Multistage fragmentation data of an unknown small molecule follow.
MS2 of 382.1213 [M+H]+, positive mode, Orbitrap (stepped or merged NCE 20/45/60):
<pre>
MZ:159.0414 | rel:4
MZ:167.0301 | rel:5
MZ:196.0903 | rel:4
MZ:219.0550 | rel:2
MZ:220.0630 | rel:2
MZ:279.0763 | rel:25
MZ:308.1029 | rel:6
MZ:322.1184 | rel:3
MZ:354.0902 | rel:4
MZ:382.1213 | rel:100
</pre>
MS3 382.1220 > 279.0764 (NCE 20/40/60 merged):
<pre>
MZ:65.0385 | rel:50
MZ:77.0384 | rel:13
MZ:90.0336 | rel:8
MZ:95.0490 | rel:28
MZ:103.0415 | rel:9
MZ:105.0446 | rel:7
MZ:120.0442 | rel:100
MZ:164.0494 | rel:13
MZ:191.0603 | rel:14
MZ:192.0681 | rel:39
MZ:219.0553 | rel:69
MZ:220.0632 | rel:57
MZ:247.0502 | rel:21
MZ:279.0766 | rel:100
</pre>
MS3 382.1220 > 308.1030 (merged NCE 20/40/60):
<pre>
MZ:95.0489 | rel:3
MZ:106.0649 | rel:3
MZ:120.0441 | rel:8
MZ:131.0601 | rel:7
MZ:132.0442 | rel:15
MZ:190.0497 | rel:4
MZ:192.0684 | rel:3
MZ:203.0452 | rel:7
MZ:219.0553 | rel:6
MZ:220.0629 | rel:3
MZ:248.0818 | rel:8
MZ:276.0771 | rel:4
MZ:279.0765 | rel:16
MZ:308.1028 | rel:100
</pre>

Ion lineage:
C20H20N3O3S+ -(C4H9NS)-> C16H11N2O3+
C20H20N3O3S+ -(C3H6S)-> C17H14N3O3+
1. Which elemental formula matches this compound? C20H19N3O3S
2. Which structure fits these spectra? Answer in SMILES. COC(=O)c1ccc2c(=O)n(-c3ccccc3)c(N3CCSCC3)nc2c1
